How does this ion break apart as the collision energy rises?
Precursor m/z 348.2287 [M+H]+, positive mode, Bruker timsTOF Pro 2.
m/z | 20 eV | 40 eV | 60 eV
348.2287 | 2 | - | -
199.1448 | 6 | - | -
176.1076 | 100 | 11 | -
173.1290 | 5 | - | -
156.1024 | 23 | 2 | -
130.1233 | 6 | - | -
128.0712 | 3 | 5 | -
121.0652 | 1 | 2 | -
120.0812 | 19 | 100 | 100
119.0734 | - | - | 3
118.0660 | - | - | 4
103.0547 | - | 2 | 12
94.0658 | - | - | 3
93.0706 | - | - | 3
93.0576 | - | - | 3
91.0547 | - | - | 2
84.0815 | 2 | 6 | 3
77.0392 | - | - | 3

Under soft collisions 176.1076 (C11H14NO+) leads; under hard collisions 120.0812 (C8H10N+) leads.
Question: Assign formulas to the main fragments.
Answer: 176.1076 C11H14NO+; 156.1024 C8H14NO2+; 120.0812 C8H10N+; 103.0547 C8H7+
Question: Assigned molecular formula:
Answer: C19H29N3O3
Question: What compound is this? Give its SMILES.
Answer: C(C)(NC(=O)N1CCC(OCC)CC1)c1ccc(NC(=O)CC)cc1
Question: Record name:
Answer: 4-ethoxy-N-[1-(4-propanamidophenyl)ethyl]piperidine-1-carboxamide
